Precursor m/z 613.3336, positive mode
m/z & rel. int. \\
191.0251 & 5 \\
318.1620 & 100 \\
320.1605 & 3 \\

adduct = [2M+Na]+
formula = C15H25N3OS
fragments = 318.1620 C15H25N3NaOS+; 191.0251 C7H8N2NaOS+
smiles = Cc1nc(C(C)NC(=O)N(C)C2CCC(C)CC2)cs1
instrument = Bruker timsTOF Pro 2
collision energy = 40 eV
ccs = 244.0
